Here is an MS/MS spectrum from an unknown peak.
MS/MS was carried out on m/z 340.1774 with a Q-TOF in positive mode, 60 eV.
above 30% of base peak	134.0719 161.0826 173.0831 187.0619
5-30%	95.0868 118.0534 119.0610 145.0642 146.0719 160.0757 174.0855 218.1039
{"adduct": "[M+H]+", "formula": "C18H21N5O2", "smiles": "C12CCC(C1)C(C(=O)NCC(=O)Nc1ccc(-n3cncn3)cc1)C2"}
